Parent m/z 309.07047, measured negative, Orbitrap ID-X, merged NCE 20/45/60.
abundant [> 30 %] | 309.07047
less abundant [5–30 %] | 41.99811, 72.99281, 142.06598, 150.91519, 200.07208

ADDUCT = [M-H]-
NEUTRAL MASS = 310.0776
PRECURSOR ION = C17H13N2O2S-
FRAGMENTS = 142.06598 C10H8N-; 41.99811 CNO-
DIAGNOSTIC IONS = 41.99811 = cyanate
FORMULA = C17H14N2O2S
RDBE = 12
GROUPS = amide; benzene ring; thiophene
SMILES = O=C(Nc1cc(-c2ccsc2)no1)C1(c2ccccc2)CC1
NAME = 1-PHENYL-N-[3-(THIOPHEN-3-YL)-1,2-OXAZOL-5-YL]CYCLOPROPANE-1-CARBOXAMIDE
